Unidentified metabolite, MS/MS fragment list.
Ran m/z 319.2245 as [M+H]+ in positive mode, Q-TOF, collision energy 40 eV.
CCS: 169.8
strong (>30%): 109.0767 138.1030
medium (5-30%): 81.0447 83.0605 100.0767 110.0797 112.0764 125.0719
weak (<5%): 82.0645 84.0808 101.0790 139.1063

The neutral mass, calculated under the [M+H]+ assumption, is 319.2245 - 1.0073 = 318.2172 Da.
Accurate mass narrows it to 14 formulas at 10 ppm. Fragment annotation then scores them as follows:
C16H26N6O +1.3 ppm, 96%
C13H27FN6O2 -2.3 ppm, 96%
C14H31N4O2P -3.9 ppm, 96%
Tie-break: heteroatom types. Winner C16H26N6O (+1.3 ppm, RDBE 7); runner-up C13H27FN6O2 needs more element kinds.
Diagnostic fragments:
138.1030 C7H12N3+, loss of C9H15N3O
125.0719 C6H9N2O+, loss of C10H18N4
112.0764 C6H10NO+, loss of C10H17N5
109.0767 C6H9N2+, loss of C10H18N4O
100.0767 C5H10NO+, loss of C11H17N5; methylene-morpholinium
83.0605 C4H7N2+, loss of C12H20N4O
81.0447 C4H5N2+, loss of C12H22N4O
It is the C16H26N6O compound drawn as CCn1cc(CNCC2OCCN(C)C2c2cncn2C)cn1.
